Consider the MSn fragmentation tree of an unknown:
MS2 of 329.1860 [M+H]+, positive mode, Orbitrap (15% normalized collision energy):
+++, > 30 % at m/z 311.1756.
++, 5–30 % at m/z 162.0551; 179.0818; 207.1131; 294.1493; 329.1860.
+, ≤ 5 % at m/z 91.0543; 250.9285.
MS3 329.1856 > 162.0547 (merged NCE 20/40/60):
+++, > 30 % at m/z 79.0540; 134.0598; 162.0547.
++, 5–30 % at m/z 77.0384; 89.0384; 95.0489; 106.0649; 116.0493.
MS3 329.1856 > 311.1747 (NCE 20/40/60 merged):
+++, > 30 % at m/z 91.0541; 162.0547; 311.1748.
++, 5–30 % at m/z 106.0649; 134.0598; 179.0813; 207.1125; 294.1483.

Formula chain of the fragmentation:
C19H25N2O3+ -(C10H17NO)-> C9H8NO2+
C19H25N2O3+ -(H2O)-> C19H23N2O2+
FORMULA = C19H24N2O3
CLASS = Benzoic acids and derivatives
NAME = labetalol
SMILES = C(C)(CCc1ccccc1)NCC(O)c1ccc(O)c(C(N)=O)c1
